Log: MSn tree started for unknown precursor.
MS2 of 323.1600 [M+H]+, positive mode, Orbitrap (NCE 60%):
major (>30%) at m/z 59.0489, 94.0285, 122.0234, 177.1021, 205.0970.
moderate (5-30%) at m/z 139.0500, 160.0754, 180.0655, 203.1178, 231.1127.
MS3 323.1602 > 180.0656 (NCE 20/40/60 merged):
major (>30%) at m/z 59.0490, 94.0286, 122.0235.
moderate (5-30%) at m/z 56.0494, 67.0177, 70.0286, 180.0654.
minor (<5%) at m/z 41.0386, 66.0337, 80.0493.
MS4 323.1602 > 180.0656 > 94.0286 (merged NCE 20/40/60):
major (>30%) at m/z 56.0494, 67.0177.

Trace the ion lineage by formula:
C16H23N2O5+ -(C7H13NO2)-> C9H10NO3+ -(C4H6O2)-> C5H4NO+
Neutral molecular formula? C16H22N2O5. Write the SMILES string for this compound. COCCOc1cc(C(=O)NC2(C(=O)OC)CCCC2)ccn1.
